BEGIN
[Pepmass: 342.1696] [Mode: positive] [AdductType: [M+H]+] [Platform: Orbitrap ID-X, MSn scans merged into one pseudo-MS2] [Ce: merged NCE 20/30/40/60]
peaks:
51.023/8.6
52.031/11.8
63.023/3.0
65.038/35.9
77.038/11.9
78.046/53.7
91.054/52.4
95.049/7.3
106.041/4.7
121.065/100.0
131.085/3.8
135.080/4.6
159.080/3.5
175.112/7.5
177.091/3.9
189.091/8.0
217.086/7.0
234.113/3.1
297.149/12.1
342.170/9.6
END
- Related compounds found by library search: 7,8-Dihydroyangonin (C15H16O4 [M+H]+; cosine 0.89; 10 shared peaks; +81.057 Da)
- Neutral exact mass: 341.1627
- Formulas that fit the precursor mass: C20H23NO4 (-1.1 ppm), C21H24FNS (+2.9 ppm), C10H25Cl2N9 (+3.9 ppm); 22 CHNOPSFCl formulas within 5 ppm
- Formula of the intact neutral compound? C20H23NO4
- Indicative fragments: 91.054 = benzyl/tropylium, 77.038 = phenyl
- Putative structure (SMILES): c1cc2c(c(OCC(=O)NCc3cccc(OC)c3)c1)OC(C)(C)C2
